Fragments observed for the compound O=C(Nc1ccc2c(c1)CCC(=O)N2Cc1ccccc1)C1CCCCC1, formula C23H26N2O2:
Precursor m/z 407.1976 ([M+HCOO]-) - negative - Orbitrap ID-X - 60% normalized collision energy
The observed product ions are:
| m/z | rel. int. |
|---|---|
| 187.0503 | 100 |
| 44.9977 | 40 |
| 270.1363 | 21 |
| 160.0634 | 4 |
| 226.1228 | 3 |
| 361.1912 | 2 |
